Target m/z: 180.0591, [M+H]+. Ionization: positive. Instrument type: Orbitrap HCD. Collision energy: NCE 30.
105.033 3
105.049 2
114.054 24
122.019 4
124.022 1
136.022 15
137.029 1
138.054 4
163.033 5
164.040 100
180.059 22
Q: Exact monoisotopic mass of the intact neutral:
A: 179.0517
Q: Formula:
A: C8H9N3S
Q: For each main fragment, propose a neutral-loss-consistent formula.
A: 164.040 C8H8N2S+, 163.033 C8H7N2S+
Q: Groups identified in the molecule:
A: benzene ring, thiazole
Q: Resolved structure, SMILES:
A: Cn1c(=NN)sc2ccccc21
Q: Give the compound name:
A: Besthorn's hydrazone
